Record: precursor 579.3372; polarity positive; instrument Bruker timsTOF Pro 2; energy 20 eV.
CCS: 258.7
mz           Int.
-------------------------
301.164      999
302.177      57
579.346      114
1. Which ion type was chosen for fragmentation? [2M+Na]+
2. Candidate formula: C14H22N4O2
